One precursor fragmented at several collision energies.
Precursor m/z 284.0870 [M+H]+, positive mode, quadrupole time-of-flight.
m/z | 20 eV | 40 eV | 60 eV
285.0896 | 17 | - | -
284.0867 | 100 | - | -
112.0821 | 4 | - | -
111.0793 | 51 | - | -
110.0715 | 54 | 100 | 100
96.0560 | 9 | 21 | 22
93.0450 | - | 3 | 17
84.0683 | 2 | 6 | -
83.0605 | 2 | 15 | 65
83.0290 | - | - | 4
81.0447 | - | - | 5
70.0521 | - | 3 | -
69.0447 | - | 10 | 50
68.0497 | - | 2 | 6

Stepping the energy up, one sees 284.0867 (C12H15FN3O2S+) lose its lead to 110.0715 (C5H8N3+).
Q: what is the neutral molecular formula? C12H14FN3O2S
Structure, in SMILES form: Cc1ccc(F)cc1S(=O)(=O)N(C)c1cnn(C)c1
